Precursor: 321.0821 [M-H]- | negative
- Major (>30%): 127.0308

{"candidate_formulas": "C7H18ClF2N6O2P (+2.6 ppm), C16H16ClFN2O2 (+2.9 ppm), C10H18ClF3N2O4 (-4.2 ppm), C16H18O5S (+5.8 ppm), C10H19N4O4PS (+9.0 ppm); 73 CHNOPSFCl formulas within 10 ppm", "formula": "C16H16ClFN2O2", "groups": "amide; alcohol; benzene ring; pyrrolidine; aryl fluoride; aryl chloride", "smiles": "O=C(c1cc(F)c[nH]1)N1CC(CO)C(c2ccc(Cl)cc2)C1", "instrument": "Bruker timsTOF Pro 2", "collision_energy": "40 eV", "ccs": "193.8"}
